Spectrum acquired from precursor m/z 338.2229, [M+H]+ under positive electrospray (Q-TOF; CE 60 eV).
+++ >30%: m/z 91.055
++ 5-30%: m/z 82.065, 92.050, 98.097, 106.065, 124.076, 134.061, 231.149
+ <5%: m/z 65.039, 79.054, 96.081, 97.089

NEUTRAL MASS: 337.2154
PRECURSOR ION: C21H28N3O+
FORMULA: C21H27N3O
GROUPS: amide; tertiary amine; benzene ring; pyridine; piperazine
SMILES: CC1(C)CN(C(=O)CCc2cccnc2)CCN1Cc1ccccc1
